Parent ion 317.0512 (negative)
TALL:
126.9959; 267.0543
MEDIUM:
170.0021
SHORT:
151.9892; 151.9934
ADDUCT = [M-H]-
CANDIDATE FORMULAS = C13H13ClF2N2O3 (+0.6 ppm), C15H12FN2O3P (+4.8 ppm), C14H8F2N4O3 (+6.4 ppm), C14H16F2O2S2 (+7.9 ppm); 77 CHNOPSFCl formulas within 10 ppm
FORMULA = C13H13ClF2N2O3
RDBE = 7
SMILES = O=C1CCC(NC(=O)c2cc(Cl)ccc2OC(F)F)CN1
INSTRUMENT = Bruker timsTOF Pro 2
COLLISION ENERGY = 40 eV
CCS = 167.4
